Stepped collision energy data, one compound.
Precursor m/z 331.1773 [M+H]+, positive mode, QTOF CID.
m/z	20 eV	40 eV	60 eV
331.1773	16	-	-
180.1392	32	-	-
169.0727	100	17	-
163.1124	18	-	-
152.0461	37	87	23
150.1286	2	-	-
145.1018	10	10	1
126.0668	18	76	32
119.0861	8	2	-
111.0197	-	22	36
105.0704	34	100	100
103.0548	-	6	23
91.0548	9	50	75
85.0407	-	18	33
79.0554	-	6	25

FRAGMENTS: 180.1392 C11H18NO+; 169.0727 C6H9N4O2+; 163.1124 C11H15O+; 152.0461 C6H6N3O2+; 145.1018 C11H13+; 126.0668 C5H8N3O+; 91.0548 C7H7+; 79.0554 C6H7+
FORMULA: C17H22N4O3
SMILES: COc1cc(NC(=O)NC(c2ccccc2)C(C)(C)CO)ncn1
